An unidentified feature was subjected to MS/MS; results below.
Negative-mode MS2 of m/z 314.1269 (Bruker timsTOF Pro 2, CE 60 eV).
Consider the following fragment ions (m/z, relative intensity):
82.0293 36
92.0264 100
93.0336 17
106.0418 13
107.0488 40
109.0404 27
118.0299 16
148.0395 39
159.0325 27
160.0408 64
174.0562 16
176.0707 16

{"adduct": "[M-H]-", "formula": "C15H17N5O3", "smiles": "COc1cccc(C(=O)N2CCN(C(=O)c3c[nH]nn3)CC2)c1", "name": "1-(3-methoxybenzoyl)-4-(1H-1,2,3-triazole-4-carbonyl)piperazine"}
